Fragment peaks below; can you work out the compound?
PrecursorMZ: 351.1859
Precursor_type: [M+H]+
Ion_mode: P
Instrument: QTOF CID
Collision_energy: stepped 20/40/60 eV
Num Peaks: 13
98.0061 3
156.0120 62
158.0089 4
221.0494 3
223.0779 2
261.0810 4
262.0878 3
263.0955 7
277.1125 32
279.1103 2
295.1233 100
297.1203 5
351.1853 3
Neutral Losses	C4H8 (butene) to 295.1233
Formula	C17H26N4O2S
Smiles	COCc1nc(C(=O)Nc2cc(C(C)(C)C)nn2C(C)(C)C)cs1
Name	N-(1,3-di-tert-butyl-1H-pyrazol-5-yl)-2-(methoxymethyl)-1,3-thiazole-4-carboxamide
